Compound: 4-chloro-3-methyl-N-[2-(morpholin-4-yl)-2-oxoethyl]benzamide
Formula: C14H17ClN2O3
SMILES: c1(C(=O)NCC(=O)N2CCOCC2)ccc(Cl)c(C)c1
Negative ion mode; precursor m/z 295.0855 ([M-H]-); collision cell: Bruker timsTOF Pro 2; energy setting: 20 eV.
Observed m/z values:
above 30% of base peak: 208.0170 [C10H7ClNO2-]	226.0281	295.0861 [C14H16ClN2O3-]
5-30%: 125.0163 [C7H6Cl-]	164.0275 [C9H7ClN-]	182.0372 [C9H9ClNO-]
